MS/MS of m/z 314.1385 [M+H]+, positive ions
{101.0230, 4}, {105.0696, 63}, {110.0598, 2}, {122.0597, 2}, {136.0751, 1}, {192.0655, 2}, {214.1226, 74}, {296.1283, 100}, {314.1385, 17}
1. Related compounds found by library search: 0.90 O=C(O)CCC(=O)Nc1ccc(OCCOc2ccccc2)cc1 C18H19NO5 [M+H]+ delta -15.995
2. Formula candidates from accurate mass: C18H19NO4 (-0.6 ppm), C8H17F2N7O4 (+0.7 ppm), C13H20ClN5O2 (+2.1 ppm), C13H28ClNOS2 (+3.6 ppm), C19H15N5 (-4.9 ppm); 21 CHNOPSFCl formulas within 5 ppm
3. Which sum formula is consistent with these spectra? C18H19NO4
4. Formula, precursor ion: C18H20NO4+
5. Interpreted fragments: 296.1283 C18H18NO3+; 214.1226 C14H16NO+; 105.0696 C8H9+; 101.0230 C4H5O3+
6. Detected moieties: carboxylic acid, amide, benzene ring
7. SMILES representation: O=C(O)CCC(=O)Nc1cccc(OCCc2ccccc2)c1
8. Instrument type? Orbitrap ID-X
9. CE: 15% (normalized)
